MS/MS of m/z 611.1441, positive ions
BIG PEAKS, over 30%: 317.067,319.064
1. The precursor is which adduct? [2M+Na]+
2. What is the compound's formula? C14H15ClN2O3
3. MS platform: Bruker timsTOF Pro 2
4. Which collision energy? 20/40/60 eV combined
5. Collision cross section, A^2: 255.3
